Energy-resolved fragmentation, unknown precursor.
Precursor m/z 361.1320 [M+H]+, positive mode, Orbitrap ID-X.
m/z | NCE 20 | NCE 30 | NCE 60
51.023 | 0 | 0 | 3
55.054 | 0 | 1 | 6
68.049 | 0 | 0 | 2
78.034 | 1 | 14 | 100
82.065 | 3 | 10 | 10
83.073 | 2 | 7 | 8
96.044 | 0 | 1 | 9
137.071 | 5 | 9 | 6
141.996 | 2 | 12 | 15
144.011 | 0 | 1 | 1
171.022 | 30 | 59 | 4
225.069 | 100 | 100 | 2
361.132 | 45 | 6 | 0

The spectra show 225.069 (C10H13N2O2S+) as the strongest signal at low energy, with 78.034 (C5H4N+) taking its place at high energy.
Q: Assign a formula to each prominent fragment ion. 225.069 C10H13N2O2S+; 171.022 C6H7N2O2S+; 141.996 C5H4NO2S+; 82.065 C5H8N+; 78.034 C5H4N+. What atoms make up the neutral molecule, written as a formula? C17H20N4O3S. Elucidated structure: O=S(=O)(c1cccnc1)N1CCC(COc2ccc(C3CC3)nn2)C1.
